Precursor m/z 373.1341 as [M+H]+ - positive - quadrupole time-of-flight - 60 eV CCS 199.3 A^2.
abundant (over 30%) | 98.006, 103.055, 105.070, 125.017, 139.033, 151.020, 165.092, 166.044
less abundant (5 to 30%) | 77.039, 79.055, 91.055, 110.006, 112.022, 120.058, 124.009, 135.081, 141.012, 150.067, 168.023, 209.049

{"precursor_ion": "C18H21N4O3S+", "fragments": "166.044 C7H8N3S+; 165.092 C10H13O2+; 125.017 C5H5N2S+; 105.070 C8H9+; 103.055 C8H7+", "formula": "C18H20N4O3S", "groups": "amide, methoxy, benzene ring, pyrazole, thiazole", "smiles": "c1(OC)cc(OC)ccc1C(C)NC(=O)c1cnc(-c2cnn(C)c2)s1", "name": "N-[1-(2,4-dimethoxyphenyl)ethyl]-2-(1-methyl-1H-pyrazol-4-yl)-1,3-thiazole-5-carboxamide"}
